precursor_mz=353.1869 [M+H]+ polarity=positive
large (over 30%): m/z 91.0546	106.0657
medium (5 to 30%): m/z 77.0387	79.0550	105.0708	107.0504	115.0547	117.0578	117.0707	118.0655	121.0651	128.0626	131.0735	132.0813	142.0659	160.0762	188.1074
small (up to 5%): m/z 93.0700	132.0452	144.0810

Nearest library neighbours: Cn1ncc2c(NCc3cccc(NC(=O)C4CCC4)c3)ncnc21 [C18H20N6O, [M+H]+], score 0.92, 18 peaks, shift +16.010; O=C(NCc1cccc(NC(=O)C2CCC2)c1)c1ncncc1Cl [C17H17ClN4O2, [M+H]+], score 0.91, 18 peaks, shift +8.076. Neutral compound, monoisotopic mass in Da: 352.1787. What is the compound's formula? C21H24N2O3. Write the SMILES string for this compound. COc1ccccc1CC(=O)NCc1cccc(NC(=O)C2CCC2)c1. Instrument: Bruker timsTOF Pro 2. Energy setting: 60 eV. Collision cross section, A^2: 187.7.
